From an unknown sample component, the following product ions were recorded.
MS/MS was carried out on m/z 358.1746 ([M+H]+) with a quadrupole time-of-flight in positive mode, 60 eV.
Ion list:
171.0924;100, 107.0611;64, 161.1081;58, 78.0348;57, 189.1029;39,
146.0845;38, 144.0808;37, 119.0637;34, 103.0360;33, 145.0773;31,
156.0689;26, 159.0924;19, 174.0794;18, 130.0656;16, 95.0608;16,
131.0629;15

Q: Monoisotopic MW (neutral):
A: 357.1664
Q: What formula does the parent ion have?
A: C17H23F3N3O2+
Q: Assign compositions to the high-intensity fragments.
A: 144.0808 C10H10N+, 130.0656 C9H8N+, 103.0360 C5H5F2+
Q: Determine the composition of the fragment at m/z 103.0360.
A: C5H5F2+
Q: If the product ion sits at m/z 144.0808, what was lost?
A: C7H13F3N2O2
Q: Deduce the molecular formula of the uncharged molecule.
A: C17H22F3N3O2
Q: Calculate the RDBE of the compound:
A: 7
Q: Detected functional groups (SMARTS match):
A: amide, aniline nitrogen, pyridine, pyrrolidine, trifluoromethyl
Q: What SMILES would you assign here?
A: CC1CN(c2ccccn2)CC1C(=O)NC1(C(F)(F)F)CCOCC1
